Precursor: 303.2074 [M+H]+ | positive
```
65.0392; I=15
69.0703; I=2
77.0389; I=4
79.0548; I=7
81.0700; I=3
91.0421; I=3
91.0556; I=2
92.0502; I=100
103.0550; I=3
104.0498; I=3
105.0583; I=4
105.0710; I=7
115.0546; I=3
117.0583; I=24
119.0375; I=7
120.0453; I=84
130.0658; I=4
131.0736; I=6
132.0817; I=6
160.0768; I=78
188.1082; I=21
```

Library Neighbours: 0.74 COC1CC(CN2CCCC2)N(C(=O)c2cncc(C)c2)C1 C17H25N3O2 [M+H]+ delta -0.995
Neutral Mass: 302.1994
Candidate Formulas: C18H26N2O2 (+2.3 ppm), C16H31O3P (-3.2 ppm), C13H27ClN6 (+5.1 ppm), C13H24F2N6 (-9.7 ppm); 11 CHNOPSFCl formulas within 10 ppm
Formula: C18H26N2O2
Precursor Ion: C18H27N2O2+
Fragments: 188.1082 C12H14NO+, 160.0768 C10H10NO+, 120.0453 C7H6NO+, 117.0583 C8H7N+, 92.0502 C6H6N+
Smiles: O=C(c1ccc(NCC2CCC2)cc1)N1CCC(CO)CC1
Instrument: Bruker timsTOF Pro 2
Collision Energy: 60 eV
Ccs: 183.2
